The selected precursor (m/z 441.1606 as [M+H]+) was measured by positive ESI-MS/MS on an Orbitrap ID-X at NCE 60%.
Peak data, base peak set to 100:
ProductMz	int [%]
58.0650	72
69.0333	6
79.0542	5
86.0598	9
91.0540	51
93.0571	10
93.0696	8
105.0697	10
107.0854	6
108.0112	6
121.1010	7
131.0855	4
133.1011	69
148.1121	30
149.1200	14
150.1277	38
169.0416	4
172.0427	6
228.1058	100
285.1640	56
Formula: C21H29ClN2O4S
Smiles: CC(C)(Oc1ccc(Cl)cc1)C(=O)NC1C2CC3CC1CC(NS(C)(=O)=O)(C3)C2
